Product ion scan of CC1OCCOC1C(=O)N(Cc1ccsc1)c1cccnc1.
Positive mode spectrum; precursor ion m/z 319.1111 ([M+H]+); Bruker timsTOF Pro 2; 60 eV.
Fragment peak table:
78.036/0.03 | 93.046/0.02 "C5H5N2+" | 95.062/0.05 "C5H7N2+" | 97.012/1.00 "C5H5S+" | 121.040/0.46 "C6H5N2O+"
